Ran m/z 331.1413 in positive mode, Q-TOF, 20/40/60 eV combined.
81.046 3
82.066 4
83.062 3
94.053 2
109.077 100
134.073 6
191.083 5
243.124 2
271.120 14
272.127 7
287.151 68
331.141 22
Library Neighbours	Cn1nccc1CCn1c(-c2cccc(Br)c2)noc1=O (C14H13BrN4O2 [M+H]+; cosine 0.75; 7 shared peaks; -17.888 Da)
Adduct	[M+H]+
Neutral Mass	330.1328
Formula	C16H18N4O4
Fragments	287.151 C15H19N4O2+; 271.120 C14H15N4O2+; 109.077 C6H9N2+
Smiles	COc1ccc(-c2noc(=O)n2CCc2ccnn2C)cc1OC
